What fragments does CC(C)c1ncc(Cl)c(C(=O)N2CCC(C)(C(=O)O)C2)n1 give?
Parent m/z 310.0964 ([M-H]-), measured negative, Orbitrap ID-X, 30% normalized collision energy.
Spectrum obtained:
   mass/charge             RA
      104.0356              4
      155.0385            100
      173.0490             48
      199.0285              3
      266.1069             22
      310.0968             22
